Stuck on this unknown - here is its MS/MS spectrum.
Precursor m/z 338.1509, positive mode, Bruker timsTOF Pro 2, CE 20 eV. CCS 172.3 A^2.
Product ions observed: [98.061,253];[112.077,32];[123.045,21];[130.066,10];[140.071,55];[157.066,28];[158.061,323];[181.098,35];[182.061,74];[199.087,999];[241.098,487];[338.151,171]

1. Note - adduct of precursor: [M+H]+
2. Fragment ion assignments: 241.098 C14H13N2O2+; 199.087 C12H11N2O+; 181.098 C9H13N2O2+; 112.077 C6H10NO+; 98.061 C5H8NO+
3. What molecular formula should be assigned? C19H19N3O3
4. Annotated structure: O=C1CCCC(Cc2nc(COc3ccc4ccccc4c3)no2)N1
